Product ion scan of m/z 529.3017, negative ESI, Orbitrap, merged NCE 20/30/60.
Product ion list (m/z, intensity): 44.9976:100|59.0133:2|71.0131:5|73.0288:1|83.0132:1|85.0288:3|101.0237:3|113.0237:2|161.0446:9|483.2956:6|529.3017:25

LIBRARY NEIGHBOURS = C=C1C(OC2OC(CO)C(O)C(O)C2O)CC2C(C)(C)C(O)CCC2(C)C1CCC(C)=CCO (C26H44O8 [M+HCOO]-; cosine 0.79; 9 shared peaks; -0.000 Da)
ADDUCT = [M+HCOO]-
CANDIDATE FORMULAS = C26H44O8 (-0.3 ppm), C21H41N8O3P (-0.9 ppm), C20H45FN6O2S2 (+1.1 ppm), C19H41FN6O7 (+2.9 ppm); 49 CHNOPSFCl formulas within 5 ppm
FORMULA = C26H44O8
FRAGMENTS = 483.2956 C26H43O8-; 161.0446 C6H9O5-; 71.0131 C3H3O2-; 44.9976 CHO2-
DIAGNOSTIC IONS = 113.0237 = hexuronic-acid or hexose ring fragment; 59.0133 = acetate or sugar cross-ring ion
NP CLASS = Terpenoids > Diterpenoids > Pimarane and Isopimarane diterpenoids
NAME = Darutoside
SMILES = CC1(C(O)CO)C=C2CCC3C(C)(C)C(OC4OC(CO)C(O)C(O)C4O)CCC3(C)C2CC1
MAIN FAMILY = Asteraceae
